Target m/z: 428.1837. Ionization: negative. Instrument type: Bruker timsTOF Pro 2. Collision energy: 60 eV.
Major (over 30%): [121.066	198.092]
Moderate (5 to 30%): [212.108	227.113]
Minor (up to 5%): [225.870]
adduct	[M+HCOO]-
formula	C21H25N3O4
smiles	Cc1cccc(Oc2cc(CNC(=O)N3CC4COCC(C3)O4)ccn2)c1C
